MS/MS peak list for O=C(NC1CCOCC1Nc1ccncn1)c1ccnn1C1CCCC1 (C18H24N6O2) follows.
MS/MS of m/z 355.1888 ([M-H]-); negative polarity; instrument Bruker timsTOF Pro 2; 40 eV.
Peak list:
n  m/z  интенсивность
1  67.0305  11
2  94.0412  8
3  108.0820  8
4  146.0721  2
5  176.0831  4
6  219.0895  100
7  355.1889  4
Ion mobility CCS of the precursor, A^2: 188.5
